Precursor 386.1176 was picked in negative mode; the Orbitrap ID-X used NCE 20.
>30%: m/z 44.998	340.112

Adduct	[M+HCOO]-
Formula	C18H19N3O2S
Precursor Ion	C19H20N3O4S-
Rdbe	11
Smiles	Cc1noc(C)c1CCC(=O)NCc1cccnc1-c1cccs1
